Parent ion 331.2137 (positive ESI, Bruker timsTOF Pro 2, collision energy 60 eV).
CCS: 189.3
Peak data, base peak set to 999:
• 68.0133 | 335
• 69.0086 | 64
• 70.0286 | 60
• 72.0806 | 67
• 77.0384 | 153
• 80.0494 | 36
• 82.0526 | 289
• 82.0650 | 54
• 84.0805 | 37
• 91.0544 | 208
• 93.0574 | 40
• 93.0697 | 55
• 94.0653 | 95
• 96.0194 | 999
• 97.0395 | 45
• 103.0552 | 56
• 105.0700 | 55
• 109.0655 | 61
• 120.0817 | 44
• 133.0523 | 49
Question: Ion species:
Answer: [M+H]+
Question: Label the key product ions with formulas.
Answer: 109.0655 C7H9O+; 96.0194 C3H2N3O+; 91.0544 C7H7+; 77.0384 C6H5+; 72.0806 C4H10N+
Question: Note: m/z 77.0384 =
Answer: C6H5+
Question: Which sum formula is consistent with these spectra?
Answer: C18H26N4O2
Question: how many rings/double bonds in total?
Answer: 8
Question: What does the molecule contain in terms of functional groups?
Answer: amide; benzene ring
Question: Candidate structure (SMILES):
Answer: CCC(CNC(=O)c1cn(C(C)(C)C)nn1)Oc1cccc(C)c1
Question: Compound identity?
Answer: 1-tert-butyl-N-[2-(3-methylphenoxy)butyl]-1H-1,2,3-triazole-4-carboxamide
